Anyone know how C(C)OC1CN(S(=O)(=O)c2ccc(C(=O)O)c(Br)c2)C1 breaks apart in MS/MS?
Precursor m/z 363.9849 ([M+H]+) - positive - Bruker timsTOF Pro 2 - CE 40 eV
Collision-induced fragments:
Dominant (> 30 %)	198.939, 142.950
Intermediate (5–30 %)	92.027, 226.947, 216.951
Minor (≤ 5 %)	262.901
